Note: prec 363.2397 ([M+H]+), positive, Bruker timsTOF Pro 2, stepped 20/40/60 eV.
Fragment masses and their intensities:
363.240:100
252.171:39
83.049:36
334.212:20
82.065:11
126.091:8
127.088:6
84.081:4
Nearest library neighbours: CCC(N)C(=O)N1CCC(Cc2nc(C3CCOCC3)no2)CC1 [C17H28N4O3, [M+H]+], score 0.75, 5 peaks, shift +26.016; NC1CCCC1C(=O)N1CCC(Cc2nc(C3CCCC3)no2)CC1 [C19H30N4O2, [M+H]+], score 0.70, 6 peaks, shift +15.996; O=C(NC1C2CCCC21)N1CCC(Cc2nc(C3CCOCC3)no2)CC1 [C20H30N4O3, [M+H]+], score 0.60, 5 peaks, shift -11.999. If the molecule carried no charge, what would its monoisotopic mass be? 362.2318. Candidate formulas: C19H30N4O3 (+1.7 ppm), C17H32F2N4S (+2.3 ppm), C14H30F4N4O2 (+5.3 ppm); 22 CHNOPSFCl formulas within 10 ppm. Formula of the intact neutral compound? C19H30N4O3. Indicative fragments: 84.081 = tetrahydropyridinium (piperidine type). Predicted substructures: amide; secondary amine; piperidine. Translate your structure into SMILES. CC1(C)CNC1C(=O)N1CCC(Cc2nc(C3CCOCC3)no2)CC1.
